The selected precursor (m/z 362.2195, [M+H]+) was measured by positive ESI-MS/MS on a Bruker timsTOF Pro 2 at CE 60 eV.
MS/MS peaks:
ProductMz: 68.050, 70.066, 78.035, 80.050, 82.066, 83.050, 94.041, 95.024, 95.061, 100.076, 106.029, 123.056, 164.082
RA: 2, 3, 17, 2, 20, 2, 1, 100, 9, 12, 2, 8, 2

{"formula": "C18H27N5O3", "groups": "amide; pyrazole", "smiles": "CC(C)Cn1nccc1C(=O)NC1(c2nc(C(C)C)no2)CCOCC1"}
